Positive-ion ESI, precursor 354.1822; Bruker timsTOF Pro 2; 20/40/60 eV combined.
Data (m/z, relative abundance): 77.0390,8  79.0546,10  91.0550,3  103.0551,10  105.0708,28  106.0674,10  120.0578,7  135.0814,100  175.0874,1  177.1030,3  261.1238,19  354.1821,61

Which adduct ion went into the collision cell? [M+H]+. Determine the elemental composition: C20H23N3O3. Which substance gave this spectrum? 1-[2-(4-methoxyphenyl)ethyl]-3-(2-oxo-1-phenylpyrrolidin-3-yl)urea. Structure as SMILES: COc1ccc(CCNC(=O)NC2CCN(c3ccccc3)C2=O)cc1.
